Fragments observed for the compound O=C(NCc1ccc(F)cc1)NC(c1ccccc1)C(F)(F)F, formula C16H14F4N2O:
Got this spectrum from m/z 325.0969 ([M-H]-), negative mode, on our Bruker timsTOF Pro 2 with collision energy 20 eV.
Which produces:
325.097  54.6% <C16H13F4N2O->
305.091  9.4% <C16H12F3N2O->
255.094  34.1% <C15H12FN2O->
200.033  2.9% <C9H5F3NO->
180.026  7.3% <C9H4F2NO->
176.039  33.4% <C9H5FN2O->
154.047  39.4% <C8H6F2N->
150.036  64.7% <C8H5FNO->
134.041  100.0% <C8H5FN->
122.041  59.4% <C7H5FN->
102.035  21.9% <C7H4N->
CCS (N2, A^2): 170.7
